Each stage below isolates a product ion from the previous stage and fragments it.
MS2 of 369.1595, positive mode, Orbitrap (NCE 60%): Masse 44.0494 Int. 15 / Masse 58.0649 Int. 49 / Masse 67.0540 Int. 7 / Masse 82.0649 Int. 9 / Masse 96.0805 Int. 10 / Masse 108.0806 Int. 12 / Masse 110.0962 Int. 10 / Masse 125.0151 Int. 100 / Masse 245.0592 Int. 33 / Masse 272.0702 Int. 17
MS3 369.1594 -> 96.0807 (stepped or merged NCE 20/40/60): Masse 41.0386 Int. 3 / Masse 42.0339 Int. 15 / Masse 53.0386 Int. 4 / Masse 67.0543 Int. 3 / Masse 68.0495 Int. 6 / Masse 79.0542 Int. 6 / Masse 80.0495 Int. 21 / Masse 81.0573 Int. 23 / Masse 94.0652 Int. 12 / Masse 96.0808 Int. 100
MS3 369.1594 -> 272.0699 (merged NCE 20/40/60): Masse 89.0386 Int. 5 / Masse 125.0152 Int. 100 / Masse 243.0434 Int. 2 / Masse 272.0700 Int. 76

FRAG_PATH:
C19H22ClN6+ -(C13H12ClN5)-> C6H10N+
C19H22ClN6+ -(C6H11N)-> C13H11ClN5+
{"adduct": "[M+H]+", "formula": "C19H21ClN6", "smiles": "CN1CC2CN(c3ncnc4c3cnn4Cc3cccc(Cl)c3)CC2C1"}
